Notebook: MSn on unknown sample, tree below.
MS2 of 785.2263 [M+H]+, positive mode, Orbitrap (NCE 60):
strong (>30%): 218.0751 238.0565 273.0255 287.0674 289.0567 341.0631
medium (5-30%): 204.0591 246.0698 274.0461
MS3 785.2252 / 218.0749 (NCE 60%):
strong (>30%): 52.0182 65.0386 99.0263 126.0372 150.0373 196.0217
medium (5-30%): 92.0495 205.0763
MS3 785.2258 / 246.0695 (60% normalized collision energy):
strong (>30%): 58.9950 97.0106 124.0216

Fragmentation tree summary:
C38H38ClN8O7S+, minus C27H26ClN5O7 gives C11H12N3S+
C38H38ClN8O7S+, minus C26H26ClN5O6 gives C12H12N3OS+
Question: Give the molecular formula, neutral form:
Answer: C38H37ClN8O7S
Question: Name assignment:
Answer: dBET1
Question: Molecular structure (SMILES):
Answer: Cc1sc2c(c1C)C(c1ccc(Cl)cc1)=NC(CC(=O)NCCCCNC(=O)COc1cccc3c1C(=O)N(C1CCC(=O)NC1=O)C3=O)c1nnc(C)n1-2
